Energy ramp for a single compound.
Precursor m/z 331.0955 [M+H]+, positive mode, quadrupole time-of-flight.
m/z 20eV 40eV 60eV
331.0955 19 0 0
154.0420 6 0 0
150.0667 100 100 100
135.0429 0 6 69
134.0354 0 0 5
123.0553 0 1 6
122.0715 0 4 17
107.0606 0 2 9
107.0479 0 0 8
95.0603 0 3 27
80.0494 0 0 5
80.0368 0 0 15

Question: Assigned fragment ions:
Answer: 150.0667 C7H8N3O+, 122.0715 C6H8N3+, 95.0603 C5H7N2+, 80.0368 C4H4N2+
Question: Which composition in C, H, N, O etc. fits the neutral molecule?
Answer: C16H15ClN4O2
Question: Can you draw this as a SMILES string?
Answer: CCc1ncc(NC(=O)C(=O)N2CCc3cc(Cl)ccc32)cn1
